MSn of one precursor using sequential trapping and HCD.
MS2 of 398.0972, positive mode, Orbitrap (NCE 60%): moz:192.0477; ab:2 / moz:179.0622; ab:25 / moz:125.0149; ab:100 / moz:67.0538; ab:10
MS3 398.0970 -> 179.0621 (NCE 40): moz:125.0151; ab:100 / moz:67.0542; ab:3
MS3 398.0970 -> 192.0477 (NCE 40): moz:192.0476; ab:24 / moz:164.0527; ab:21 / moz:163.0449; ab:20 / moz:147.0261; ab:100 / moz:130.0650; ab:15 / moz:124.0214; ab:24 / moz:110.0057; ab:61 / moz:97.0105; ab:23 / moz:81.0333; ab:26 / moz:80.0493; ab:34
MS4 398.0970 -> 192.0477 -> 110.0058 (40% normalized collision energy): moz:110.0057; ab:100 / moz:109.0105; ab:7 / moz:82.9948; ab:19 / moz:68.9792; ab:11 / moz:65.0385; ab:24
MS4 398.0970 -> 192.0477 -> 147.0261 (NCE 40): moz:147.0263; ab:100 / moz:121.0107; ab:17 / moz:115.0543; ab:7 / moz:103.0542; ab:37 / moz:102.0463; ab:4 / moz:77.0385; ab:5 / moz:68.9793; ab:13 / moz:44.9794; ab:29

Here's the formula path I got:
C22H21ClNO2S+ -(C11H9NO2S)-> C11H12Cl+
C22H21ClNO2S+ -(C12H11ClO)-> C10H10NOS+ -(C5H6O)-> C5H4NS+
C22H21ClNO2S+ -(C12H11ClO)-> C10H10NOS+ -(CH3NO)-> C9H7S+
Fragmented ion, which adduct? [M+H-H2O]+. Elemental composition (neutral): C22H22ClNO3S. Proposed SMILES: c1(Cl)ccc(C2(C(=O)NCC(O)(c3ccsc3)c3ccco3)CCCC2)cc1.
